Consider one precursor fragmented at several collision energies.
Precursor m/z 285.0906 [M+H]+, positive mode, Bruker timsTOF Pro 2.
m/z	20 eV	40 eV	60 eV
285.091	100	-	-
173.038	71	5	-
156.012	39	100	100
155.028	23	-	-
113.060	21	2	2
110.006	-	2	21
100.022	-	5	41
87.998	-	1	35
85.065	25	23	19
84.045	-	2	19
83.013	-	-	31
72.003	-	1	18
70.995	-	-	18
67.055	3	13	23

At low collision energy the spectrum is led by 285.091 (C12H17N2O4S+); at high energy, 156.012 (C6H6NO2S+) takes over.
FRAGMENTS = 173.038 C6H9N2O2S+; 156.012 C6H6NO2S+; 155.028 C6H7N2OS+; 113.060 C6H9O2+; 110.006 C5H4NS+; 100.022 C4H6NS+; 85.065 C5H9O+; 84.045 C4H6NO+
FORMULA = C12H16N2O4S
SMILES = Cc1nc(CNC(=O)C2CCCOC2)sc1C(=O)O
NAME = 4-methyl-2-{[(oxan-3-yl)formamido]methyl}-1,3-thiazole-5-carboxylic acid
